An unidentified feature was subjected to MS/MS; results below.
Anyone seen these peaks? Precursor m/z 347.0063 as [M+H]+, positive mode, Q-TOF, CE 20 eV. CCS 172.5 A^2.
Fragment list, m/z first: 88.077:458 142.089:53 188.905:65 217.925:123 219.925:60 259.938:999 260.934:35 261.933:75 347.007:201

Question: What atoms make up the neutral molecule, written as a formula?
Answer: C12H15BrN2O3S
Question: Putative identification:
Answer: 5-bromo-N-[3-(morpholin-4-yl)-3-oxopropyl]thiophene-3-carboxamide
Question: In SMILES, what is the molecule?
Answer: O=C(NCCC(=O)N1CCOCC1)c1csc(Br)c1
